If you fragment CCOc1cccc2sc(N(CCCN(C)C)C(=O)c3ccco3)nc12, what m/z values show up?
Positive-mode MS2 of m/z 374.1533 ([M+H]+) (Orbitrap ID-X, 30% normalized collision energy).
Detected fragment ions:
58.0650[40]
84.0805[32]
86.0962[314]
95.0125[68]
170.1176[710]
235.0900[50]
329.0951[999]
374.1532[108]
